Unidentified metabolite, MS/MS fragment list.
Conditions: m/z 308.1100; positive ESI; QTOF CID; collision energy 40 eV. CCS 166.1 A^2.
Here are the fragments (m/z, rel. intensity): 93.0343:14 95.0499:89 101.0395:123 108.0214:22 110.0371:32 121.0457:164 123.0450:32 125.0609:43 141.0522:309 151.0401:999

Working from [M+H]+: M = 308.1100 - 1.0073 = 307.1027 Da.
10 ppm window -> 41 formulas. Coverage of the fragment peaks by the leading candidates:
C9H15F2N7OS +0.1 ppm, 100%
C11H13N7O4 -0.6 ppm, 100%
C13H16F3NO4 -1.4 ppm, 100%
C16H15F2NO3 +2.4 ppm, 100%
C9H12F3N7O2 +7.4 ppm, 100%
The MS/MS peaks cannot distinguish C16H15F2NO3 from C11H13N7O4. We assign C16H15F2NO3 (+2.4 ppm error, RDBE 9).
Peak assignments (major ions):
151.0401 C8H7O3+, loss of C8H9F2N
141.0522 C8H7F2+, loss of C8H9NO3
Formula C16H15F2NO3 - structure COc1ccc(C(=O)NCCc2c(F)cccc2F)c(O)c1.
